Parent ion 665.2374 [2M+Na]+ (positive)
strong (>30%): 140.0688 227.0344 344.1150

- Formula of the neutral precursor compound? C14H16FN5O3
- Note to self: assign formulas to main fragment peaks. 227.0344 C9H5FN4NaO+
- Predicted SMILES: O=C(Nc1ccn(-c2ncccc2F)n1)N1CC(O)CC1CO
- Instrument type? Bruker timsTOF Pro 2
- Collision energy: 60 eV
- Collision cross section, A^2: 242.0
